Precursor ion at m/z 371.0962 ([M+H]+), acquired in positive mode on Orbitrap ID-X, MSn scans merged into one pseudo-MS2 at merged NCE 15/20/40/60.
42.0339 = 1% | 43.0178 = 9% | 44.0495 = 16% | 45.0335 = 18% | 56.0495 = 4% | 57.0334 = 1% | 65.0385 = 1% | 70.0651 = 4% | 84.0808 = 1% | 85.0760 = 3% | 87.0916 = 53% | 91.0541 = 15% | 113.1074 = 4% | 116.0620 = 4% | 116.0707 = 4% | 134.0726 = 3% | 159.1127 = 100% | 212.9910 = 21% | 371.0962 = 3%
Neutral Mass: 370.0892
Formula: C16H23BrN2O3
Precursor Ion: C16H24BrN2O3+
Fragments: 212.9910 C9H10BrO+, 159.1127 C7H15N2O2+, 87.0916 C4H11N2+
Smiles: CC(O)C(=O)N1CCN(C(C)(CO)c2ccc(Br)cc2)CC1
